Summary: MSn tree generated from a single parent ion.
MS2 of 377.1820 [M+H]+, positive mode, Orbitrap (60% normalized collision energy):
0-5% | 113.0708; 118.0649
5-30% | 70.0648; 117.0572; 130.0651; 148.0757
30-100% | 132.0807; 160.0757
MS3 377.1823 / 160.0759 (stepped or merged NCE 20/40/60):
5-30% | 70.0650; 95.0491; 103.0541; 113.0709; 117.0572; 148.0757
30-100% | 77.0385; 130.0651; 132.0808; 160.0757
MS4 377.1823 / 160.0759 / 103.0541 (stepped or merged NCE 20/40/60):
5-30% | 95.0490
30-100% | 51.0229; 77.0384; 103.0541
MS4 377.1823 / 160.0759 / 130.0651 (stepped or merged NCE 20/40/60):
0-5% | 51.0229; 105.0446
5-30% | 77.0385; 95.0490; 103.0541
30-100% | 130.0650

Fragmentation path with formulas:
C18H25N4O5+, minus C8H15N3O4 gives C10H10NO+, minus C2H3NO gives C8H7+
C18H25N4O5+, minus C8H15N3O4 gives C10H10NO+, minus CH2O gives C9H8N+
{"formula": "C18H24N4O5", "class": "Organic acids and derivatives > Carboxylic acids and derivatives > Amino acids, peptides, and analogues", "smiles": "COc1cccc2ccn(CCC(=O)NC(CCCNC(N)=O)C(=O)O)c12"}
